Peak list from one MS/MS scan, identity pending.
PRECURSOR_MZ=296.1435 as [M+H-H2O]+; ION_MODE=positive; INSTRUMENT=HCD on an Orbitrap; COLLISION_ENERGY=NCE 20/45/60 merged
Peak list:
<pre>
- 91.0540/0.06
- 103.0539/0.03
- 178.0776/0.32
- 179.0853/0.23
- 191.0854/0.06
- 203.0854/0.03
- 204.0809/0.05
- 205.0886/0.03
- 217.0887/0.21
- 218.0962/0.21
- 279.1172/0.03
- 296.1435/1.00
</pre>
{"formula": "C22H19NO", "smiles": "OC(Cc1c[nH]c2ccccc12)(c1ccccc1)c1ccccc1"}
